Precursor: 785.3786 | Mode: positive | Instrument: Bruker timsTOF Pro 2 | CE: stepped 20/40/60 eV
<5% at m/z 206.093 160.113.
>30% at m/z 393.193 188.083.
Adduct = [2M+H]+
Formula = C22H24N4O3
Groups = carboxylic acid, amide, benzene ring, piperidine, pyrazole, pyrimidine
Smiles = Cc1cc(C)n2nc(C)c(C(=O)N3CCC(C(=O)O)(c4ccccc4)CC3)c2n1
